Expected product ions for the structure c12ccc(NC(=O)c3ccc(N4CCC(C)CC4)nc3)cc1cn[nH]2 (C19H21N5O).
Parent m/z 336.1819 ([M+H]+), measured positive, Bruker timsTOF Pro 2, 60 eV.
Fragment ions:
m/z  Abund  label
78.035  0.46  C5H4N+
98.097  0.14  C6H12N+
105.046  0.34  C6H5N2+
106.053  0.34  C6H6N2+
107.061  0.18  C6H7N2+
121.040  0.32  C6H5N2O+
132.058  0.48  C7H6N3+
133.040  1.00  C7H5N2O+
175.124  0.18  C11H15N2+
176.131  0.12  C11H16N2+
203.119  0.25  C12H15N2O+
209.073  0.16
219.067  0.24  C13H7N4+
237.078  0.29  C13H9N4O+
266.105  0.21  C14H12N5O+
Ion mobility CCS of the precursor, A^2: 191.5
